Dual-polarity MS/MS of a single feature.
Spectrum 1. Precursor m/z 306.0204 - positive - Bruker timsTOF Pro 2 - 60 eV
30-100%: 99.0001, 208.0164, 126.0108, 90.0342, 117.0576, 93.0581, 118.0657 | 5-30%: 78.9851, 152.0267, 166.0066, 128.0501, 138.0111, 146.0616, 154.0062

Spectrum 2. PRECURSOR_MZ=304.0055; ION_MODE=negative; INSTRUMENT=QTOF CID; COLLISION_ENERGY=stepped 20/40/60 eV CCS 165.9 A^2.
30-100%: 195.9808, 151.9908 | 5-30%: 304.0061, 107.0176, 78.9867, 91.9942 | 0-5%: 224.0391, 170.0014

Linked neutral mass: 305.0131 from 306.0204 as [M+H]+; 305.0128 from 304.0055 as [M-H]-
1. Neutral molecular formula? C11H12ClNO5S
2. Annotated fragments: from the [M+H]+ precursor, 208.0164 C10H7ClNO2+, 126.0108 C6H5ClN+, 93.0581 C6H7N+, 90.0342 C6H4N+, 78.9851 CH3O2S+
3. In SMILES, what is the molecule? CC(C(=O)Nc1cc(Cl)cc(C(=O)O)c1)S(C)(=O)=O
